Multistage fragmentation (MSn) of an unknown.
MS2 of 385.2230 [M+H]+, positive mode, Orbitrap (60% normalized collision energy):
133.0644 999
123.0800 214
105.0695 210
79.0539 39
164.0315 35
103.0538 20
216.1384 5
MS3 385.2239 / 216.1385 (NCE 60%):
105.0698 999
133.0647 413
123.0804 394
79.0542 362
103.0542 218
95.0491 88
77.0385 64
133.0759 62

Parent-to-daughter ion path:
C21H29N4O3+, minus C7H11N3O2 gives C14H18NO+
Which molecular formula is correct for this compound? C21H28N4O3
Structure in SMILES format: COCCn1ccc(NC(=O)C2CCCN(C(=O)c3cc(C)cc(C)c3)C2)n1
